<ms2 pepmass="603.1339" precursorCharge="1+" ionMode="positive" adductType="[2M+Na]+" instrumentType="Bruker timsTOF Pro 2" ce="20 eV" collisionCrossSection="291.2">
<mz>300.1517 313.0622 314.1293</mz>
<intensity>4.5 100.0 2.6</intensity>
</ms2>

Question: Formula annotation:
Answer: C14H14N2O3S
